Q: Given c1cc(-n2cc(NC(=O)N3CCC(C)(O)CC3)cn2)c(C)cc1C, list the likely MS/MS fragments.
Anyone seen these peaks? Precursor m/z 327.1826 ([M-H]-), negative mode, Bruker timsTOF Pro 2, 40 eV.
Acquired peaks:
HIGH (> 30 %): 185.071 [C11H9N2O-]. MID (5–30 %): 98.061 [C5H8NO-], 114.092 [C6H12NO-], 157.077 [C10H9N2-], 212.084 [C12H10N3O-].
Collision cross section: 192.4
